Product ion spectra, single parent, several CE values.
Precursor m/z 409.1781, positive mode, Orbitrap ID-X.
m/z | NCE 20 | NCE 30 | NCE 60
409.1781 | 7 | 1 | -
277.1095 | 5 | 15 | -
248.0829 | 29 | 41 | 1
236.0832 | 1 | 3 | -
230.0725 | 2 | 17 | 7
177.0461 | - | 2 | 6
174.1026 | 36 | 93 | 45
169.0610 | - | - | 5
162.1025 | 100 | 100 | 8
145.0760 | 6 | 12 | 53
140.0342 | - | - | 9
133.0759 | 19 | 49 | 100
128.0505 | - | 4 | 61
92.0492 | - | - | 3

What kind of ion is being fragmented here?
[M+H]+
Predicted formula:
C21H21FN6O2
Tentative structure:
O=C(NCc1ncccc1F)c1coc(CCNCCc2nc3ccccc3[nH]2)n1
